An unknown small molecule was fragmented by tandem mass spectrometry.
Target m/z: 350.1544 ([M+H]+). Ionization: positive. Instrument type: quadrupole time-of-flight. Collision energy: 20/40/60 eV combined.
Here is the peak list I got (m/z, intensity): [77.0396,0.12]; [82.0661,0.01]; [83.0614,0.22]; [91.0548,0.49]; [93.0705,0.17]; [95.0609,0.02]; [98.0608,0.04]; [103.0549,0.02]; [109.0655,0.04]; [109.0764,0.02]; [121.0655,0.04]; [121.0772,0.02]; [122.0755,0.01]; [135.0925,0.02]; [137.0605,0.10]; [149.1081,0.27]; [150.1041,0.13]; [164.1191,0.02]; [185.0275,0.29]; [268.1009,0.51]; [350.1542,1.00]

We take [M+H]+, so the intact neutral weighs 350.1544 - 1.0073 = 349.1471 Da.
Mass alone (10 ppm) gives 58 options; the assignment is C17H23N3O3S, error +3.2 ppm, RDBE 8.
Interpretation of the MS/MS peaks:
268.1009 C13H18NO3S+, loss of C4H6N2
185.0275 C8H9O3S+, loss of C9H15N3
150.1041 C8H12N3+, loss of C9H12O3S
149.1081 C9H13N2+, loss of C8H11NO3S
93.0705 C7H9+, loss of C10H15N3O3S
91.0548 C7H7+, loss of C10H17N3O3S
83.0614 C4H7N2+, loss of C13H17NO3S
Substructure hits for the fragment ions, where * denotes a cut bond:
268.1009 *C1CCCCN1S(=O)(=O)c1cc(C)ccc1OC
185.0275 *S(=O)(=O)c1cc(C)ccc1OC
150.1041 *N1CCCCC1c1ccnn1*
149.1081 *CCCCC(*)c1ccnn1C
Result: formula C17H23N3O3S, SMILES S(=O)(=O)(c1cc(C)ccc1OC)N1CCCCC1c1ccnn1C
